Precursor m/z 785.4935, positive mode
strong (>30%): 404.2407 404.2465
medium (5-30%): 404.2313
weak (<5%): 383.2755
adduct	[2M+Na]+
formula	C22H31N5O
fragments	404.2407 C22H31N5NaO+
rdbe	10
instrument	Bruker timsTOF Pro 2
collision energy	40 eV
ccs	285.8
